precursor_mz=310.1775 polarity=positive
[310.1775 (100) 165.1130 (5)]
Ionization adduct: [M+H]+. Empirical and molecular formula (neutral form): C16H19N7. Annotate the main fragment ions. 165.1130 C8H13N4+. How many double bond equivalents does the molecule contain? 11. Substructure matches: nitrile; pyridine; piperazine; pyrimidine. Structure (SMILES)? N1(c2cccnc2C#N)CCN(c2nccc(NCC)n2)CC1. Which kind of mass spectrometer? Orbitrap ID-X. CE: NCE 20.
